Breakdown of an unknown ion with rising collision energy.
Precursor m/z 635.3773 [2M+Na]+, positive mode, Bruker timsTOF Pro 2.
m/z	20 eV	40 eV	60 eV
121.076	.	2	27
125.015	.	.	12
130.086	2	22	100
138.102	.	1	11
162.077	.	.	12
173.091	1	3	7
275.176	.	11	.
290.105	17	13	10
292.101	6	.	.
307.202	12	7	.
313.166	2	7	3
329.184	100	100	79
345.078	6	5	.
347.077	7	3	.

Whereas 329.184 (C17H26N2NaO3+) is the most intense fragment under gentle conditions, 130.086 (C6H12NO2+) prevails under harsh ones.
1. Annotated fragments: 329.184 C17H26N2NaO3+, 275.176 C16H23N2O2+, 130.086 C6H12NO2+, 121.076 C7H9N2+
2. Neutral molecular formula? C17H26N2O3
3. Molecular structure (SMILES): COCc1ccccc1CNC(=O)N1CC(C)OC(C)(C)C1
4. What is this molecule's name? N-{[2-(methoxymethyl)phenyl]methyl}-2,2,6-trimethylmorpholine-4-carboxamide
